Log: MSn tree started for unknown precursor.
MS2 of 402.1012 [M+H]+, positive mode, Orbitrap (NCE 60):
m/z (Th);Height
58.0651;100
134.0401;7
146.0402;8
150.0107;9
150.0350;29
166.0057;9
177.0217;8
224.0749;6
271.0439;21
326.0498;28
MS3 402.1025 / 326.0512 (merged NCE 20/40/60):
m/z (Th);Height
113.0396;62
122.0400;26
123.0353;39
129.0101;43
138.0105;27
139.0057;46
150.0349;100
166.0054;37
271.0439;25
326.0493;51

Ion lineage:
C20H18ClFN3O3+, minus C3H8O2 gives C17H10ClFN3O+
Q: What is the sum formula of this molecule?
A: C20H17ClFN3O3
Q: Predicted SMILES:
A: CC(CO)NC(=O)c1cc(-c2ccc(Cl)cc2)nn(-c2cccc(F)c2)c1=O
